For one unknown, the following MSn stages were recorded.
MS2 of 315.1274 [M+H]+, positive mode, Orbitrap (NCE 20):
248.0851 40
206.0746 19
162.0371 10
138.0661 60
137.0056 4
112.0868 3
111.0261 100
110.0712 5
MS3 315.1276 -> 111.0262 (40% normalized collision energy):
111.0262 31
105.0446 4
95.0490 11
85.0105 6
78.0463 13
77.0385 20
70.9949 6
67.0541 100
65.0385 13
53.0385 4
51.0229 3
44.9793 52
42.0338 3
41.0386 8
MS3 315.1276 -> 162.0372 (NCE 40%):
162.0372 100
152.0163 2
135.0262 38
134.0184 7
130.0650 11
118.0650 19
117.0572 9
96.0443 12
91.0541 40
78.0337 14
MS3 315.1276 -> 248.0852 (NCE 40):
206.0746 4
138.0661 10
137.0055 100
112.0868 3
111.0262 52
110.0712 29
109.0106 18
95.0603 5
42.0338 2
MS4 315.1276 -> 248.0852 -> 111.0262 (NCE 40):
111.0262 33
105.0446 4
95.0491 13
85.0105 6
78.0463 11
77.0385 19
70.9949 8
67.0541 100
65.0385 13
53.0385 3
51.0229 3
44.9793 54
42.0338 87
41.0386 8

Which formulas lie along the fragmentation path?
C16H19N4OS+ -(C10H12N4O)-> C6H7S+
C16H19N4OS+ -(C7H11N3O)-> C9H8NS+
C16H19N4OS+ -(C4H5N)-> C12H14N3OS+ -(C6H7N3O)-> C6H7S+
{"formula": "C16H18N4OS", "smiles": "Cc1n[nH]c(C)c1NC(=O)CC(c1ccsc1)n1cccc1", "name": "EiM08-39301"}
